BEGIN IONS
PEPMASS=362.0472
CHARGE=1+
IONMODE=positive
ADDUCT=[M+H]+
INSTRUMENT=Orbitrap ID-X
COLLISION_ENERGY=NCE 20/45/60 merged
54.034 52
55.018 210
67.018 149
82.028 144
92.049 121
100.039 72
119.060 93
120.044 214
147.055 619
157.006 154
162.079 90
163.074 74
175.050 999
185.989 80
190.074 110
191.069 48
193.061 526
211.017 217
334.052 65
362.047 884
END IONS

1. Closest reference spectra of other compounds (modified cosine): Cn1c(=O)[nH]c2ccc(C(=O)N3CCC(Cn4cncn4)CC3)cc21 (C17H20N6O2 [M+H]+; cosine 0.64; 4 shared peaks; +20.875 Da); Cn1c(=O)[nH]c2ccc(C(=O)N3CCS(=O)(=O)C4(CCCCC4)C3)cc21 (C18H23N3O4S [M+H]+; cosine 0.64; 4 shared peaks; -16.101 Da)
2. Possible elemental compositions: C12H15N3O6S2 (-0.8 ppm), C16H4F5N5 (+3.4 ppm), C12H13ClFN5O3S (-3.4 ppm); 68 CHNOPSFCl formulas within 5 ppm
3. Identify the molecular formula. C12H15N3O6S2
4. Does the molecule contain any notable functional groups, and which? imide; sulfone; sulfonamide; pyridine
5. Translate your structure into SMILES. CS(=O)(=O)CCNS(=O)(=O)c1ccc(N2C(=O)CCC2=O)nc1
